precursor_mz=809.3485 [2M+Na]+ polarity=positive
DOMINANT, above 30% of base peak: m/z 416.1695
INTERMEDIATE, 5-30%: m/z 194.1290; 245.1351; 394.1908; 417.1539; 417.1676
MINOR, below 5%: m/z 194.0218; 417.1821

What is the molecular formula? C21H23N5O3. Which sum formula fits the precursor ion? C42H46N10NaO6+. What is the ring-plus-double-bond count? 13. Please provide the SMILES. Cc1c(C2C(CNC(=O)c3cccc4ccc(O)nc34)CC(=O)N2C)cnn1C. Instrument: Bruker timsTOF Pro 2. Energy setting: stepped 20/40/60 eV.
